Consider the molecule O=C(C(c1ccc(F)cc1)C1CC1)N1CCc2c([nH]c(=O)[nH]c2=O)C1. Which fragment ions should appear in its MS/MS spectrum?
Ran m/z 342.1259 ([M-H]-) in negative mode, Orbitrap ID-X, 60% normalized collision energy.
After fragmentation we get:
41.9981 ... 100, 137.0351 ... 11, 138.0432 ... 9, 164.0459 ... 47, 165.0540 ... 6
